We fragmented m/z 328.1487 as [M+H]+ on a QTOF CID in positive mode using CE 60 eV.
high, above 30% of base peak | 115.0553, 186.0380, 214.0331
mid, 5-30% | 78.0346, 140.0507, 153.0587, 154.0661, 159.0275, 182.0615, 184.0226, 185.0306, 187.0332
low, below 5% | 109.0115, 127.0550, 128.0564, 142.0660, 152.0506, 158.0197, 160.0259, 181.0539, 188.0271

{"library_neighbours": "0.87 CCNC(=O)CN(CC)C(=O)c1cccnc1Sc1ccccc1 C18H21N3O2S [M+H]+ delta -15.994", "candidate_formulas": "C12H20F3N3O4 (+2.5 ppm), C18H21N3OS (+2.7 ppm), C14H21N3O6 (-4.9 ppm), C15H19F2N3O3 (+6.0 ppm); 42 CHNOPSFCl formulas within 10 ppm", "formula": "C18H21N3OS", "fragments": "214.0331 C12H8NOS+; 186.0380 C11H8NS+; 185.0306 C11H7NS+", "smiles": "CN1CCCN(C(=O)c2cccnc2Sc2ccccc2)CC1"}
